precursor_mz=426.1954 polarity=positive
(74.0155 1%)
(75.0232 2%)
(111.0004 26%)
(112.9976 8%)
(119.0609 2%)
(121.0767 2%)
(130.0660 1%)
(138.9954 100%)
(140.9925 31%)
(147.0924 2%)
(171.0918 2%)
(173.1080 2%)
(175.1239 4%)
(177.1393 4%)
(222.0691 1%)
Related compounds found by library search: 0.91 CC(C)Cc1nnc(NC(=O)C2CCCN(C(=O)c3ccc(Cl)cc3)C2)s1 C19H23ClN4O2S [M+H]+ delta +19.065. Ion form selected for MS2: [M+H]+. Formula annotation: C24H28ClN3O2. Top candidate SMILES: C(=O)(c1ccc(Cl)cc1)N1CCC(C(=O)Nc2ccccc2N2CCCCC2)CC1. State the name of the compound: 1-(4-chlorobenzoyl)-N-[2-(piperidin-1-yl)phenyl]piperidine-4-carboxamide. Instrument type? Bruker timsTOF Pro 2. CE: 60 eV. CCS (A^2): 199.5.
